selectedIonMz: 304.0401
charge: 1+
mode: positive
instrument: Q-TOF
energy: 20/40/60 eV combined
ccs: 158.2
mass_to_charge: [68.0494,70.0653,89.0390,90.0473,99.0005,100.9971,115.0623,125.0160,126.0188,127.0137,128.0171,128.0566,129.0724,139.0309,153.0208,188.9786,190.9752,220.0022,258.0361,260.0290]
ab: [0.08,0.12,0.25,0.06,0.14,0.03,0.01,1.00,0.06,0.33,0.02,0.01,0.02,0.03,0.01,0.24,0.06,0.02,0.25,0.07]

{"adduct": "[M+H]+", "formula": "C12H14ClNO4S", "smiles": "S(=O)(=O)(c1cc(Cl)ccc1C)N(CC=C)CC(=O)O"}
